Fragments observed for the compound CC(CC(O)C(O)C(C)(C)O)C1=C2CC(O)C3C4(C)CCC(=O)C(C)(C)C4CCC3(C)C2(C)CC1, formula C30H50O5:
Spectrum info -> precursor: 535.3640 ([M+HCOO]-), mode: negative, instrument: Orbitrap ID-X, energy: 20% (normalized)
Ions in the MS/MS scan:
abundant (above 30% of base peak): 44.998, 535.364. less abundant (5-30%): 471.348, 489.357.
